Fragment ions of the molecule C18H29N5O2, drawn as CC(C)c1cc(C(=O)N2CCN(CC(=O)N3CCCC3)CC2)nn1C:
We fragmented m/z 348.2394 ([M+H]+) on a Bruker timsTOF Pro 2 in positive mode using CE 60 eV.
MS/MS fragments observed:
|mz|Int. [%]|Annotation|
|:-:|:-:|:-:|
|151.087|100|C8H11N2O+|
|136.064|11||
|150.103|9|C8H12N3+|
|108.069|7|C6H8N2+|
|194.130|3|C10H16N3O+|
CCS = 197.8
